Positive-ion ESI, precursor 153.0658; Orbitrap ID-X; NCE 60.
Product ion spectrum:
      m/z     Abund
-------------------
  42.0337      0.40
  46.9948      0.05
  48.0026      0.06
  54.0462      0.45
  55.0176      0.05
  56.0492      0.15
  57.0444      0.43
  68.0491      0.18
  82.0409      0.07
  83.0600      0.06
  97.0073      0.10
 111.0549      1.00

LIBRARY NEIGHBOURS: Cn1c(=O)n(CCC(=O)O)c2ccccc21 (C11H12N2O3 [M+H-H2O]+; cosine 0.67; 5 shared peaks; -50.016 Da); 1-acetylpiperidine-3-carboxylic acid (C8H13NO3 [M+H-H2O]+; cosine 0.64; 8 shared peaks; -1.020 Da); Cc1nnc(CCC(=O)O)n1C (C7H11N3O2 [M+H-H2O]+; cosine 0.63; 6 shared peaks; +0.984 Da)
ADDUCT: [M+H-H2O]+
NEUTRAL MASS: 170.0691
FORMULA: C7H10N2O3
SMILES: CC1=NNC(=O)C1CCC(=O)O
